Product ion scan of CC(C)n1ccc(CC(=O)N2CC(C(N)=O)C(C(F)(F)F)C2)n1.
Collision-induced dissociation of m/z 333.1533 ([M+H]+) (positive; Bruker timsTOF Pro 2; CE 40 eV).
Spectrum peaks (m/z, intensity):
(183.0747, 29.3)
(166.0482, 54.5)
(154.0480, 9.2)
(151.0874, 21.8)
(138.0531, 14.0)
(137.0214, 2.0)
(123.0923, 100.0)
(109.0403, 31.3)
(81.0455, 99.7)
CCS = 173.4
